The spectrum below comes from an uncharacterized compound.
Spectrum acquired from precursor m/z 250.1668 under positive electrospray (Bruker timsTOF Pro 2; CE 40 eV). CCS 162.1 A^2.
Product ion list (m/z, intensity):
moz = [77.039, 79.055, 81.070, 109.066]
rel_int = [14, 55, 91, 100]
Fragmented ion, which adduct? [M+H]+. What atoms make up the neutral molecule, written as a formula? C12H19N5O. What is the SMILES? CCCC(NC(=O)C1C2CCCC21)c1nnn[nH]1.
